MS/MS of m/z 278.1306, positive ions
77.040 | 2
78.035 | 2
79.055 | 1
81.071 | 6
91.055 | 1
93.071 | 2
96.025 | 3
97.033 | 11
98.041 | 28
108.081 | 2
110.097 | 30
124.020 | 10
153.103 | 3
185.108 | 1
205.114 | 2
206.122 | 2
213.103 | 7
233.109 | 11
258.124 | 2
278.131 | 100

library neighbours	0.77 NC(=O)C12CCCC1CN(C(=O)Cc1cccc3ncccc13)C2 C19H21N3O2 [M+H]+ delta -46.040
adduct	[M+H]+
neutral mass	277.1227
formula	C14H16FN3O2
fragments	233.109 C13H14FN2O+; 124.020 C6H3FNO+; 110.097 C7H12N+; 98.041 C5H5FN+; 97.033 C5H4FN+
smiles	NC(=O)C1C2CCCC2CN1C(=O)c1ccncc1F
instrument	Bruker timsTOF Pro 2
collision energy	20/40/60 eV combined
ccs	164.8
